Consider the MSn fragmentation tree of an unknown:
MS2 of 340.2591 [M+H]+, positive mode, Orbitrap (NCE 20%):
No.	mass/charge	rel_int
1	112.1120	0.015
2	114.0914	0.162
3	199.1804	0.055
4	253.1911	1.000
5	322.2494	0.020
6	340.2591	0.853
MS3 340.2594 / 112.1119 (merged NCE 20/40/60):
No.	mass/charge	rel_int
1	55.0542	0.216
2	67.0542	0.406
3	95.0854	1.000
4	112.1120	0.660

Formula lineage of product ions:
C18H34N3O3+, minus C11H20N2O3 gives C7H14N+
Question: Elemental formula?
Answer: C18H33N3O3
Question: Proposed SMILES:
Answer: C1CCCC(CNC(=O)CN2CCCC2CO)(N2CCOCC2)C1
